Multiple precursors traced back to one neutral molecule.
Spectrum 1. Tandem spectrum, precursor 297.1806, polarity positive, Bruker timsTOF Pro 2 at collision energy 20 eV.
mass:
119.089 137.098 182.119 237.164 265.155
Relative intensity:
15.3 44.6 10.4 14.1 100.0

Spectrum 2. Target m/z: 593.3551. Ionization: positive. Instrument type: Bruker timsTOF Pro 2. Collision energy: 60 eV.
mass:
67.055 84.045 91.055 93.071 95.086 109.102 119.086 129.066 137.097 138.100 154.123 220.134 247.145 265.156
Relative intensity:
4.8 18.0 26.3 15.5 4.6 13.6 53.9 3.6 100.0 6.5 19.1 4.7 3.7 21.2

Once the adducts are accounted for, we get 296.1733 from 297.1806 as [M+H]+, 296.1739 from 593.3551 as [2M+H]+.
Formula	C15H24N2O4
Fragments	from the [2M+H]+ precursor, 265.156 C14H21N2O3+, 154.123 C9H16NO+, 137.097 C9H13O+, 119.086 C9H11+, 91.055 C7H7+
Smiles	COC(=O)CCC1NC(=O)C(CC2CCCC2)CNC1=O
